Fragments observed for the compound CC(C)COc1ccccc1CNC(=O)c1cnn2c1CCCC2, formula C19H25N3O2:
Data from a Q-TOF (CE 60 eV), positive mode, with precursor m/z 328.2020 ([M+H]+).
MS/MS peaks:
#mz  Relative
149.0713  1.00
107.0500  0.50
77.0393  0.24
91.0548  0.16
121.0401  0.16
79.0547  0.13
94.0655  0.05
108.0324  0.03
109.0651  0.03
